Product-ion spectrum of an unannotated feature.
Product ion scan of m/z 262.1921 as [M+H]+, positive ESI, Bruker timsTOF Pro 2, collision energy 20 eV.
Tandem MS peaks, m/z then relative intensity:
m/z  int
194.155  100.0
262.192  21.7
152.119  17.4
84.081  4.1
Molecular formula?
C15H23N3O
Q: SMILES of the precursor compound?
O=C(CC1CCCC1)N1CCCC1Cn1cccn1
